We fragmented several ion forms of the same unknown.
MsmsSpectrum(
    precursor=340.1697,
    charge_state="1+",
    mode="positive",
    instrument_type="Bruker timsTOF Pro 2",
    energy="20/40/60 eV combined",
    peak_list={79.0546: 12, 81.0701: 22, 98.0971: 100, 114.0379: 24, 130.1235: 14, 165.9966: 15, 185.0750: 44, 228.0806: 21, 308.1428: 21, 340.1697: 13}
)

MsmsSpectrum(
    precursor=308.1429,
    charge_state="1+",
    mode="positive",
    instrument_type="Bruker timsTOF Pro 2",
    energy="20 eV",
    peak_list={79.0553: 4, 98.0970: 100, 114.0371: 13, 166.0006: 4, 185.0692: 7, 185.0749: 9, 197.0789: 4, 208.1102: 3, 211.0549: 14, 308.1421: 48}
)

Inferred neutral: 339.1624 from 340.1697 as [M+H]+, 339.1618 from 308.1429 as [M+H-CH3OH]+
Formula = C16H25N3O3S
Fragments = from the [M+H]+ precursor, 228.0806 C9H14N3O2S+; 185.0750 C8H13N2OS+; 114.0379 C5H8NS+; 98.0971 C6H12N+; 81.0701 C6H9+
Smiles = CCNC(=O)c1cc(NC(=O)NCC2(CCOC)CC2)c(C)s1
